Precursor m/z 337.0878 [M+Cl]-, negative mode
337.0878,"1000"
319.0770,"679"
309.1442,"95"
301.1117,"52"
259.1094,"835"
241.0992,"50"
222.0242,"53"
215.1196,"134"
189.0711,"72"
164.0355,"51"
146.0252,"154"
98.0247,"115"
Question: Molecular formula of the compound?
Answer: C15H15FN4O2
Question: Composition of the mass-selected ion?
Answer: C15H15ClFN4O2-
Question: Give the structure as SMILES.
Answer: O=C(COc1ccc(F)cc1)NC1CN(c2cnccn2)C1
Question: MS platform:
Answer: Orbitrap ID-X
Question: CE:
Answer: NCE 15
